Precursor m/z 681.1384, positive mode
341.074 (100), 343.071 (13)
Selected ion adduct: [2M+H]+. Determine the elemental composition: C13H16N4O3S2. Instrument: Bruker timsTOF Pro 2. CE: 20 eV. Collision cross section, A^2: 252.4.
